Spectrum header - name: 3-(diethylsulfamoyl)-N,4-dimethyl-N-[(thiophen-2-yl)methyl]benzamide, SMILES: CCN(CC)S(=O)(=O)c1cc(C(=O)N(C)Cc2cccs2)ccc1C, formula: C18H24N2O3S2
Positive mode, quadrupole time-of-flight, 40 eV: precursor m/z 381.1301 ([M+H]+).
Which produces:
tall (30-100%):
97.011 [C5H5S+]
medium (5-30%):
254.085 [C12H16NO3S+]	183.012 [C8H7O3S+]	119.050 [C8H7O+]	135.044
short (0-5%):
178.123	91.055 [C7H7+]	180.996 [C8H5O3S+]	153.001 [C7H5O2S+]	151.993 [C7H4O2S+]
